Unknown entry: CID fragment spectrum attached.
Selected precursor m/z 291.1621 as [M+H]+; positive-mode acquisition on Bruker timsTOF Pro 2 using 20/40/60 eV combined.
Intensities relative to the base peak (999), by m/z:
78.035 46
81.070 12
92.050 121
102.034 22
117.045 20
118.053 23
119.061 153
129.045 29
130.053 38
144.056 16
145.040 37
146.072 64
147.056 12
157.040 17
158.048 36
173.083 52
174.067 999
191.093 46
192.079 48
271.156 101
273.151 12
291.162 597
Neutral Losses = FH (hydrogen fluoride) to 271.156
Formula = C15H19FN4O
Rdbe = 8
Groups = amide; primary amine; pyridine; imidazole
Smiles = C(N)c1ccc2nc(C(=O)NC3CCCCC3F)cn2c1
